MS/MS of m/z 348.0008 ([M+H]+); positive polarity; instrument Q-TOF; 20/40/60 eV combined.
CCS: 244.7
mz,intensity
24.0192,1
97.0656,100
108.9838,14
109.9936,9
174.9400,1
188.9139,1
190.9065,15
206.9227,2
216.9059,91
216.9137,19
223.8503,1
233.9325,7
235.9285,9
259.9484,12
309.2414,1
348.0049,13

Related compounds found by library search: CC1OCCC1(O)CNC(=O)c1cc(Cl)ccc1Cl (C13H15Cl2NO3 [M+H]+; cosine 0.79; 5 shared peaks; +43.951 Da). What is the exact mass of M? 346.9924. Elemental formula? C13H15BrClNO3. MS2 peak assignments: 216.9059 C7H3BrClO+, 108.9838 C6H2Cl+, 97.0656 C6H9O+. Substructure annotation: amide; alcohol; benzene ring; aryl chloride; aryl bromide. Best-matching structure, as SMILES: CC1OCCC1(O)CNC(=O)c1ccc(Br)cc1Cl.
